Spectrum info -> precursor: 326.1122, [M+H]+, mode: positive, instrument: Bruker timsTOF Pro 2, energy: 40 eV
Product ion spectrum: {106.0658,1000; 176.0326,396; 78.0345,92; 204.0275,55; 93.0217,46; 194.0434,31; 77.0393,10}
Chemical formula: C15H14F3N3O2. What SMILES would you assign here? CC(NC(=O)c1cccc(OCC(F)(F)F)n1)c1ccccn1.
